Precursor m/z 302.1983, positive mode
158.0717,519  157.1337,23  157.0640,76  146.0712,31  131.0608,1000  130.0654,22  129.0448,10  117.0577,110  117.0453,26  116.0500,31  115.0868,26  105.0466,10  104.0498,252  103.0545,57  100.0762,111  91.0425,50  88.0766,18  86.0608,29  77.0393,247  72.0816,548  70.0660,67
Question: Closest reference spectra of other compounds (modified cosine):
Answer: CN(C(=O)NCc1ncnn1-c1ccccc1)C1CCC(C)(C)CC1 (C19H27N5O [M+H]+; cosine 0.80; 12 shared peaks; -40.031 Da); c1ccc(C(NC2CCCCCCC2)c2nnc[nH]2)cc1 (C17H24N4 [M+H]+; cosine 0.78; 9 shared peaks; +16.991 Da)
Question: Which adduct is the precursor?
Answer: [M+H]+
Question: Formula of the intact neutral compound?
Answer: C16H23N5O
Question: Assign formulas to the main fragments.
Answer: 158.0717 C9H8N3+; 77.0393 C6H5+; 72.0816 C4H10N+
Question: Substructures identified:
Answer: amide; tertiary amine; benzene ring
Question: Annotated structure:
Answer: CCN(CC(=O)NC(C)C)Cc1ncnn1-c1ccccc1
Question: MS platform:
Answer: Bruker timsTOF Pro 2
Question: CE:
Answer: 60 eV
Question: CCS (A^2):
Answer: 175.0
